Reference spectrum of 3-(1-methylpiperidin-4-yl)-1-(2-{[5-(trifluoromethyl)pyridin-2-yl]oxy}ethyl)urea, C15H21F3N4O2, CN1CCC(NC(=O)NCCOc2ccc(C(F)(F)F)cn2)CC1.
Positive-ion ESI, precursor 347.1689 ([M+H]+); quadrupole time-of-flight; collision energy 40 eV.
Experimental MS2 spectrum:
#Product m/z;Intensity
184.145;0.042
141.103;0.464
113.071;0.022
98.097;1.000
96.081;0.071
70.065;0.083
CCS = 178.9
